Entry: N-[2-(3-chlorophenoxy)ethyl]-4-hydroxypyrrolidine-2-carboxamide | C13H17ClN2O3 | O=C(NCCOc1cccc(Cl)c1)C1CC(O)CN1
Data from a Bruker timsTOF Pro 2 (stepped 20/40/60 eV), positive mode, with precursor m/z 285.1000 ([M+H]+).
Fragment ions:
strong (>30%): 86.0613 285.1011
medium (5-30%): 68.0513 172.0531
